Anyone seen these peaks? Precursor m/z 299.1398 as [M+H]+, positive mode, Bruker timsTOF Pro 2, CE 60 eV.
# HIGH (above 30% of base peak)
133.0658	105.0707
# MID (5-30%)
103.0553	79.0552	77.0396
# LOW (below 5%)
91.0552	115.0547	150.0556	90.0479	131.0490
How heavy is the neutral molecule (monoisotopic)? 298.1317
Calculated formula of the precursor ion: C17H19N2O3+
Main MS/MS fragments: 133.0658 C9H9O+, 115.0547 C9H7+, 105.0707 C8H9+, 103.0553 C8H7+, 91.0552 C7H7+, 79.0552 C6H7+, 77.0396 C6H5+
Write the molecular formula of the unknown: C17H18N2O3
Ring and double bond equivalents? 10
Connectivity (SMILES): Cc1cc(=O)c(C(=O)NCc2ccc3c(c2)CCO3)cn1C
